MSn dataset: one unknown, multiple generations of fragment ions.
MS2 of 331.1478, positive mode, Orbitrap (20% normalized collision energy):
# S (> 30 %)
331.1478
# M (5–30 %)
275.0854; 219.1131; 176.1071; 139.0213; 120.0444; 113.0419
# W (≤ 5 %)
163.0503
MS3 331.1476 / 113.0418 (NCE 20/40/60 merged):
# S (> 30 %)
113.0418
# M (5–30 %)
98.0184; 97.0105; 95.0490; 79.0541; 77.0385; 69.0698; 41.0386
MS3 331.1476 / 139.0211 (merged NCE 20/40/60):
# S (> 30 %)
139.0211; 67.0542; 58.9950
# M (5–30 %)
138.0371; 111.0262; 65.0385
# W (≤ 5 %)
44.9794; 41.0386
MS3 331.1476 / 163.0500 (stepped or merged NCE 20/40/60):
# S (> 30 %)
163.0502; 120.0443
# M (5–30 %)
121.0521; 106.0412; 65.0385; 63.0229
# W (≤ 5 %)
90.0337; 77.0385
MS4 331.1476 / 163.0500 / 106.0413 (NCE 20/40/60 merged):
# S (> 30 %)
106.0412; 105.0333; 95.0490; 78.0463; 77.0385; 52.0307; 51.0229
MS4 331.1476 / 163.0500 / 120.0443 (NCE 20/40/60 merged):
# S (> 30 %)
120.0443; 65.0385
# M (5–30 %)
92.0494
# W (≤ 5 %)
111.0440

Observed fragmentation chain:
C18H23N2O2S+, minus C12H14N2O2 gives C6H9S+
C18H23N2O2S+, minus C11H16N2O gives C7H7OS+
C18H23N2O2S+, minus C10H16S gives C8H7N2O2+, minus CHN2O gives C7H6O+
C18H23N2O2S+, minus C10H16S gives C8H7N2O2+, minus CHNO gives C7H6NO+
Adduct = [M+H]+
Formula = C18H22N2O2S
Smiles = Cc1scc(C(=O)NN=Cc2ccc(OCC(C)C)cc2)c1C
